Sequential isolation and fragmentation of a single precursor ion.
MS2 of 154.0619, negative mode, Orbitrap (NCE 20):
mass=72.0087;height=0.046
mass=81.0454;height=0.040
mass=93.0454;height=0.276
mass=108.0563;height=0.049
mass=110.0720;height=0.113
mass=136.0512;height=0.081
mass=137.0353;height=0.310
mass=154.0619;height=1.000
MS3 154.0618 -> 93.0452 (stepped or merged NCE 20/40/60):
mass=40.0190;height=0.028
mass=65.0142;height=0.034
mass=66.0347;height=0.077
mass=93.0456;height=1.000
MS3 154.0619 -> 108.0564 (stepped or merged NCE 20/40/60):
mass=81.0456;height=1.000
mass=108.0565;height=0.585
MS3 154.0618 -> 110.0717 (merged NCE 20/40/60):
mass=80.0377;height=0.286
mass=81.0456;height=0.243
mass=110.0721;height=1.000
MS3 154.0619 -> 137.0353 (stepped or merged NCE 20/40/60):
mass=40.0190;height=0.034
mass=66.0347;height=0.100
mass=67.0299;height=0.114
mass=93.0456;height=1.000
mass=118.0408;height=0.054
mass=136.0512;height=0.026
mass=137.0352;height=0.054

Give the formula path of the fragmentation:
C6H8N3O2- -(CH3NO2)-> C5H5N2-
C6H8N3O2- -(CH2O2)-> C5H6N3-
C6H8N3O2- -(CO2)-> C5H8N3-
C6H8N3O2- -(H3N)-> C6H5N2O2-
Ionization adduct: [M-H]-
Give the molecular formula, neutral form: C6H9N3O2
Identify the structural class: Organic acids and derivatives > Carboxylic acids and derivatives > Amino acids, peptides, and analogues
Classify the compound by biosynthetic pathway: Amino acids and Peptides > Small peptides
Identify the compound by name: L-histidine
Which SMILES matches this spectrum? [nH]1cncc1CC(N)C(=O)O
Reported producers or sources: Caenorhabditis elegans, Phaseolus vulgaris, Trigonella foenum-graecum, Saccharomyces cerevisiae, among others
